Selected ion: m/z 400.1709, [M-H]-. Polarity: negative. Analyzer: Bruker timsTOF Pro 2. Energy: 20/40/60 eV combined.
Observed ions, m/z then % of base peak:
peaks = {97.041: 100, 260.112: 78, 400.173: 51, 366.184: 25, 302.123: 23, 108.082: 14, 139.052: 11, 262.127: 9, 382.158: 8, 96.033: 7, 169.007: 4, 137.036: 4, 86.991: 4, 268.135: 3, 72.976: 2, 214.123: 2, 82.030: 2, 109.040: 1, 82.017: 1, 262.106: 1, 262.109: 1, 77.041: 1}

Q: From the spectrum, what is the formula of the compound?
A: C21H27N3O3S
Q: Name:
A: N-[cyclohexyl(phenyl)methyl]-2-({[(5-methyl-1,2-oxazol-3-yl)carbamoyl]methyl}sulfanyl)acetamide
Q: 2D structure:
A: C(NC(=O)CSCC(=O)Nc1cc(C)on1)(c1ccccc1)C1CCCCC1
